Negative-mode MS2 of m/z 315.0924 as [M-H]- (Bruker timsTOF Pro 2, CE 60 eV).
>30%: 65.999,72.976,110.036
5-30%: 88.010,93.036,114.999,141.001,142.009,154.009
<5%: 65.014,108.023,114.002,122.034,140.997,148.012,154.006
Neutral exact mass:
316.0994
Identify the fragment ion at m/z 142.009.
C4H4N3OS-
Seeing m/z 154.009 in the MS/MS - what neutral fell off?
C10H11NO
Give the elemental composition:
C15H16N4O2S
What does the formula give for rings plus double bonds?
10
Propose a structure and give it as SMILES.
Nc1cc(=O)[nH]c(SCC(=O)N2CCc3ccccc3C2)n1
